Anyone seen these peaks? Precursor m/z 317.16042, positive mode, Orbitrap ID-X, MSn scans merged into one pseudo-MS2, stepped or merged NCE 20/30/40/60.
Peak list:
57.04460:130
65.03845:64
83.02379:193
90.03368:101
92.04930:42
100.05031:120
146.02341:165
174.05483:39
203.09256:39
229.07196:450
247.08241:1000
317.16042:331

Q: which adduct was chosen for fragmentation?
[M+H]+
Formula:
C16H20N4O3
Predicted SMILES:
CCCCCOC(=O)c1ccc(Nc2nc(=O)[nH]nc2C)cc1
